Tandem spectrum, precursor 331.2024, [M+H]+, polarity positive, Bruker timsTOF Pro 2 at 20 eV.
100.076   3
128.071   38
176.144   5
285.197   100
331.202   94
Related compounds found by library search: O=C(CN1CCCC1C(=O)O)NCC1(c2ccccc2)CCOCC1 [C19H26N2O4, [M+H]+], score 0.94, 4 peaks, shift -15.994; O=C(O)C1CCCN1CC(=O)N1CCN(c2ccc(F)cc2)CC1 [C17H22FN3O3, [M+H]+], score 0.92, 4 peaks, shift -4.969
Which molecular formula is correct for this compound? C19H26N2O3
Give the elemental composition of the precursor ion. C19H27N2O3+
Functional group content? carboxylic acid; amide; tertiary amine; benzene ring; pyrrolidine
Structure, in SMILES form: C1CCCC1(CNC(=O)CN1CCCC1C(=O)O)c1ccccc1
